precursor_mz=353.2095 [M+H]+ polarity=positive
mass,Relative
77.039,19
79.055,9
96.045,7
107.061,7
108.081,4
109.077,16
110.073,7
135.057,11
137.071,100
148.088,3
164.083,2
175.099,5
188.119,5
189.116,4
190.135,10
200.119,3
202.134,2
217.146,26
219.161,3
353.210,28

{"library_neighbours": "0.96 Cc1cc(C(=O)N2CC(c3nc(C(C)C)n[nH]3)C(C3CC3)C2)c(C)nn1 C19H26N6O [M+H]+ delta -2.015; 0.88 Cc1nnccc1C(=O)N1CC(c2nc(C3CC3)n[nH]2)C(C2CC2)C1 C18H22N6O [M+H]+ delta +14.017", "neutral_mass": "352.2012", "formula": "C19H24N6O", "precursor_ion": "C19H25N6O+", "groups": "amide, pyrrolidine", "smiles": "Cc1cc(C(=O)N2CC(c3nc(C4CC4)n[nH]3)C(C3CC3)C2)c(C)nn1", "instrument": "Bruker timsTOF Pro 2", "collision_energy": "40 eV", "ccs": "191.6"}
